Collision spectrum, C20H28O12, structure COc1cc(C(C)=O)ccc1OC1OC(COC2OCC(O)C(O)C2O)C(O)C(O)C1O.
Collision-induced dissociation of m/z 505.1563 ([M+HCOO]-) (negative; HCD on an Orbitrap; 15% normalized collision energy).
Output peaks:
**high (30-100%)** 293.0860
**mid (5-30%)** 89.0244,125.0243,131.0349,149.0455,165.0556,459.1477
**low (0-5%)** 191.0556
